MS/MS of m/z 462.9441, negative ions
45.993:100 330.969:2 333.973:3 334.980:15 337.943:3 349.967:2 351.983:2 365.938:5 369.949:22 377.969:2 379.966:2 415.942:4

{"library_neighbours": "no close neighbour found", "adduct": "[M-H]-", "neutral_mass": "463.9514", "formula": "C13H4Cl2F6N4O4", "class": "Trifluoromethylbenzenes", "smiles": "c1([N+](=O)[O-])c(Cl)c(C(F)(F)F)cc([N+](=O)[O-])c1Nc1ncc(C(F)(F)F)cc1Cl", "name": "Fluazinam", "instrument": "Orbitrap ID-X", "collision_energy": "NCE 60%"}
